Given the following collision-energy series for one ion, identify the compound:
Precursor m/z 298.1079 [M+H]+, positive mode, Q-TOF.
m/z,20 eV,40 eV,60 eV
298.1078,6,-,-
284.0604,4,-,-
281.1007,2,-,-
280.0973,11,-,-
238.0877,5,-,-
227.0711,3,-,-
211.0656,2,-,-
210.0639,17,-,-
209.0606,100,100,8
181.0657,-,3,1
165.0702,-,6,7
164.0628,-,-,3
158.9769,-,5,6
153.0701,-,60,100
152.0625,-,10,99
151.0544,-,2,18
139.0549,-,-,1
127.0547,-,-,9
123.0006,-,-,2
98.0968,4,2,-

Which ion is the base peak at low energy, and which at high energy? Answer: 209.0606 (C14H9O2+) and 153.0701 (C12H9+), respectively.
Q: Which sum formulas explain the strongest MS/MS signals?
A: 280.0973 C17H14NO3+; 209.0606 C14H9O2+; 153.0701 C12H9+; 152.0625 C12H8+; 151.0544 C12H7+
Q: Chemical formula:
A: C17H15NO4
Q: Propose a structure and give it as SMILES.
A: c1ccc2ccc3c(C)c(C(=O)NCCC(=O)O)oc3c2c1
Q: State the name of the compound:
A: 3-({3-methylnaphtho[1,2-b]furan-2-yl}formamido)propanoic acid
